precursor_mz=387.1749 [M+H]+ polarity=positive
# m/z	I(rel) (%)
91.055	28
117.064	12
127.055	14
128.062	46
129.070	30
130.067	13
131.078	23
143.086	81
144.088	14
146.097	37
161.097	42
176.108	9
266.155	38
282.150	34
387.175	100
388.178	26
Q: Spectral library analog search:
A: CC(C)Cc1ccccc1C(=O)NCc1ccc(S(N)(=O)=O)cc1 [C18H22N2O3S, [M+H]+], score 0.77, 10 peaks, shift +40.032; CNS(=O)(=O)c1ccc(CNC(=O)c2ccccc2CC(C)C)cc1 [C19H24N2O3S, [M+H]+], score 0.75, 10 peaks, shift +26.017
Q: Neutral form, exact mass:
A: 386.1664
Q: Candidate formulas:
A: C11H27FN8O2S2 (-1.6 ppm), C18H25ClF2N4O (-2.3 ppm), C21H26N2O3S (+3.1 ppm), C21H26F4S (-3.9 ppm), C16H31ClO8 (-8.1 ppm); 99 CHNOPSFCl formulas within 10 ppm
Q: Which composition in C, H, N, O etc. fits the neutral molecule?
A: C21H26N2O3S
Q: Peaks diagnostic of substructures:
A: 91.055 = benzyl/tropylium
Q: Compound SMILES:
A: CC(C)Cc1ccccc1C(=O)NCc1ccc(S(=O)(=O)NC2CC2)cc1
Q: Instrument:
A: Bruker timsTOF Pro 2
Q: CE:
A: 20/40/60 eV combined
Q: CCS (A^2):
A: 200.1
